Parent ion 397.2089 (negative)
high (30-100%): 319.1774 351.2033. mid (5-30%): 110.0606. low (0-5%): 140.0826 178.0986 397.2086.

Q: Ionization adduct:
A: [M+HCOO]-
Q: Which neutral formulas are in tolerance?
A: C17H28N4O4 (-1.0 ppm), C18H29FN4S (+2.8 ppm), C18H26F2N4O (+9.2 ppm); 29 CHNOPSFCl formulas within 10 ppm
Q: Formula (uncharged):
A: C17H28N4O4
Q: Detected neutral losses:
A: CH2O2 (formic acid from the adduct) to 351.2033
Q: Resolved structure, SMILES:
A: COC1(CC(=O)NCC2CC(c3nn(C)c(=O)n3C)CC2O)CCC1
Q: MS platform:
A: Bruker timsTOF Pro 2
Q: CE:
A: 20/40/60 eV combined
Q: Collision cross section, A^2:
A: 200.3
